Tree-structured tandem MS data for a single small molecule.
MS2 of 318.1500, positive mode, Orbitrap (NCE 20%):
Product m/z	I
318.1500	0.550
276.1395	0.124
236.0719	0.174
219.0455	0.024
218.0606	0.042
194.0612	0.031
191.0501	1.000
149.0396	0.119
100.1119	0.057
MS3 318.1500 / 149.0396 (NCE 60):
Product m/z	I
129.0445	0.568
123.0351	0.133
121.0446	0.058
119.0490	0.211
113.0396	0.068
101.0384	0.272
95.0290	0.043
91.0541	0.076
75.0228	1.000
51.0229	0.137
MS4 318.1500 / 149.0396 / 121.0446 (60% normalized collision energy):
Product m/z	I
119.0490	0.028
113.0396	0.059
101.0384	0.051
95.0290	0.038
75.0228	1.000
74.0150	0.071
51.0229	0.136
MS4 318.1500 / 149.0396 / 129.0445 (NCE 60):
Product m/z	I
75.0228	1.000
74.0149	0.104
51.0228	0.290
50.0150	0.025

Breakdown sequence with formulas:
C18H21FNO3+, minus C9H15NO2 gives C9H6FO+, minus CO gives C8H6F+
1. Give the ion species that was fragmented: [M+H]+
2. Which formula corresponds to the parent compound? C18H20FNO3
3. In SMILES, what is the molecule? CC(=O)C1=C(O)C(=O)N(C2CCCCC2)C1c1ccc(F)cc1
